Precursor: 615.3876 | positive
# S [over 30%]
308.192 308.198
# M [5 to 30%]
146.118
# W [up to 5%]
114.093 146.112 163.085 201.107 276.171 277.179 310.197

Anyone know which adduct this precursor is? [2M+H]+
Composition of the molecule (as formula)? C16H25N3O3
Identify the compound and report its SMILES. COCC1CC(OC)CN1C(=O)Cc1n[nH]c2c1CCCC2
Which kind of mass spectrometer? Bruker timsTOF Pro 2
Which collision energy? 40 eV
Collision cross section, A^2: 254.2
